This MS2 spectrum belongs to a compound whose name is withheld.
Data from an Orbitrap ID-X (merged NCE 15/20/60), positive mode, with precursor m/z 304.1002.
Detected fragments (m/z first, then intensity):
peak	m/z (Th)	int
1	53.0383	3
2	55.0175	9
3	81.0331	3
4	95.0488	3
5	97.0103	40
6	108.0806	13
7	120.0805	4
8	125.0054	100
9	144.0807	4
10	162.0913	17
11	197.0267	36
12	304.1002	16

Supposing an [M+H]+ ion, M works out to 304.1002 - 1.0073 = 303.0929 Da.
Neutral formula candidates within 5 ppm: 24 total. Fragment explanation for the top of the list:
C16H17NO3S 0.0 ppm, 100%
C9H17N7OS2 -2.2 ppm, 91%
C13H18FNO4S -3.7 ppm, 100%
Result: C16H17NO3S (0.0 ppm, RDBE 9). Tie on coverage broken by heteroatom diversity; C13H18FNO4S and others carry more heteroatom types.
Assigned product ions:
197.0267 C9H9O3S+, loss of C7H9N
162.0913 C10H12NO+, loss of C6H6O2S
144.0807 C10H10N+, loss of C6H8O3S
125.0054 C6H5OS+, loss of C10H13NO2
108.0806 C7H10N+, loss of C9H8O3S
97.0103 C5H5S+, loss of C11H13NO3
55.0175 C3H3O+, loss of C13H15NO2S
For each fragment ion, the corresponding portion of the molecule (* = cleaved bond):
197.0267 *C(=O)CCS(=O)(=O)c1ccccc1
162.0913 *CCC(=O)Nc1ccccc1C
108.0806 *Nc1ccccc1C
55.0175 *CCC(*)=O
So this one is 3-(benzenesulfonyl)-N-(2-methylphenyl)propanamide, C16H17NO3S, with SMILES Cc1ccccc1NC(=O)CCS(=O)(=O)c1ccccc1.
